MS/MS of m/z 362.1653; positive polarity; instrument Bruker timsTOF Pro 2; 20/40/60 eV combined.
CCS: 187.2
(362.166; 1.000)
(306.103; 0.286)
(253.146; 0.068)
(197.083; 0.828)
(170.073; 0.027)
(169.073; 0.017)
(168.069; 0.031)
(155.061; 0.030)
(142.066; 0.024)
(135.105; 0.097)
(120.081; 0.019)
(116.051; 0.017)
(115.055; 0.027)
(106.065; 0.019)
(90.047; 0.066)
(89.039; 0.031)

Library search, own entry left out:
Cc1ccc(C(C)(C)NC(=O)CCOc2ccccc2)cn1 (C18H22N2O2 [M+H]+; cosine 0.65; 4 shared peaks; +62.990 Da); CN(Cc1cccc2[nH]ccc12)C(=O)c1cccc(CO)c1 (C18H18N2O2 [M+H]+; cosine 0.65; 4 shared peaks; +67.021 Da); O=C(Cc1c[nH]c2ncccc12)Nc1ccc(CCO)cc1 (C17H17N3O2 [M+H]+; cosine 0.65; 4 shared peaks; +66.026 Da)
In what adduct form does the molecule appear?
[M+H]+
Identify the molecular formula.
C17H23N5O2S
Q: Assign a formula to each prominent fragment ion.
306.103 C13H16N5O2S+, 135.105 C9H13N+, 90.047 C7H6+, 89.039 C7H5+
From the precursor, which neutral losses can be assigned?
C4H8 (butene) to 306.103
Anyone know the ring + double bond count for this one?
9
Which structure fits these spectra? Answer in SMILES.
N(c1nn(C(C)(C)C)cc1C#N)S(=O)(=O)c1ccc(CN(C)C)cc1
